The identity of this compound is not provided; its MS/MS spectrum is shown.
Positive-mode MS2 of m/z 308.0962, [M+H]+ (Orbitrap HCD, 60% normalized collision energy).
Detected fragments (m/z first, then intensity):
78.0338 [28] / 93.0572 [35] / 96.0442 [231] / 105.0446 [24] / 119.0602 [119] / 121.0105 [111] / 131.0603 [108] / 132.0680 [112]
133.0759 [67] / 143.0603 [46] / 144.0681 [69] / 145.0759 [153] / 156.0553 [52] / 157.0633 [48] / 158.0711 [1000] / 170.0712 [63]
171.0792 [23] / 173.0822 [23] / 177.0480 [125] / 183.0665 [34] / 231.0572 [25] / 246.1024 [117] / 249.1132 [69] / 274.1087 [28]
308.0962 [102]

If [M+H]+ is correct, the neutral compound is 308.0962 - 1.0073 = 307.0889 Da.
Of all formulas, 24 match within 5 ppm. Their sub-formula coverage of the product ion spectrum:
C16H13N5S -0.8 ppm, 91%
C13H11F2N5O2 +2.7 ppm, 82%
C13H14FN5OS -4.5 ppm, 92%
Parsimony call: C16H13N5S (-0.8 ppm, RDBE 13) beats C13H14FN5OS, which covers the fragments equally but needs more heteroatom kinds.
Annotated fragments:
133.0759 C8H9N2+, loss of C8H5N3S
132.0680 C8H8N2+, loss of C8H6N3S
131.0603 C8H7N2+, loss of C8H7N3S
119.0602 C7H7N2+, loss of C9H7N3S
Putative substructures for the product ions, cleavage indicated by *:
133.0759 *c1c(C)nc2ccccn12
132.0680 *c1c(C)nc2ccccn12
131.0603 *c1c(C)nc2ccccn12
119.0602 *c1nc2ccccn2c1*
Taken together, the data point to 5-(2-methylimidazo[1,2-a]pyridin-3-yl)-4-phenyl-4H-1,2,4-triazole-3-thiol (C16H13N5S; Cc1nc2ccccn2c1-c1n[nH]c(=S)n1-c1ccccc1).
